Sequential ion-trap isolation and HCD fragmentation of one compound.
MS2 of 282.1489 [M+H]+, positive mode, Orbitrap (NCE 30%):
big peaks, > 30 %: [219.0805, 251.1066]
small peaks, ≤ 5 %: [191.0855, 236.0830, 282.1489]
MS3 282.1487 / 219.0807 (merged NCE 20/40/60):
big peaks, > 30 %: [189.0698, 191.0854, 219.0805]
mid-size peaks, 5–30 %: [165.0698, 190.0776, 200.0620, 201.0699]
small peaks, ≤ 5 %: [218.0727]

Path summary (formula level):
C18H20NO2+, minus C2H9NO gives C16H11O+
1. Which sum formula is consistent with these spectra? C18H19NO2
2. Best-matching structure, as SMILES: COc1cc2c3c(c1O)-c1ccccc1CC3N(C)CC2
3. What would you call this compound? (-)-Lirinidine
